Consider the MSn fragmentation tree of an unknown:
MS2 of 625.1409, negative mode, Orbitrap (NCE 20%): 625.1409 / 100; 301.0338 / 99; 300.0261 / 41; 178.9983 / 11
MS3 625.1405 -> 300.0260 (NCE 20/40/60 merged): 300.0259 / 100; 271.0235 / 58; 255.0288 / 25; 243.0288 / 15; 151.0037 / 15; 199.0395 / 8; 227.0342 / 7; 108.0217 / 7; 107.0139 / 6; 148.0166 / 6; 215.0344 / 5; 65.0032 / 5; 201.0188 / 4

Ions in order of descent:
C27H29O17- -(C12H21O10)-> C15H8O7-
ADDUCT	[M-H]-
FORMULA	C27H30O17
CLASS	Phenylpropanoids and polyketides > Flavonoids > Flavonoid glycosides
NP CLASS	Shikimates and Phenylpropanoids > Flavonoids
SMILES	C1(CO)OC(OC2C(CO)OC(Oc3c(-c4ccc(O)c(O)c4)oc4cc(O)cc(O)c4c3=O)C(O)C2O)C(O)C(O)C1O
